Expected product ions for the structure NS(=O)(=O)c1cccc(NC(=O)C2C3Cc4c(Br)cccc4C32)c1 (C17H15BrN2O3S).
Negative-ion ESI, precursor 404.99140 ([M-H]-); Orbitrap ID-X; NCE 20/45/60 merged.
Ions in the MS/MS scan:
78.91831 100.0 Br- / 171.02270 85.0 C6H7N2O2S- / 404.99129 76.8 C17H14BrN2O3S- / 107.06096 27.3 / 79.98063 24.0 H2NO2S- / 197.00199 15.8 C7H5N2O3S- / 222.97584 12.8 C10H8BrO- / 232.96004 11.3 / 133.04008 8.6 / 61.97004 4.8 NOS- / 155.00404 3.9 C6H5NO2S- / 66.03433 3.1 C4H4N-
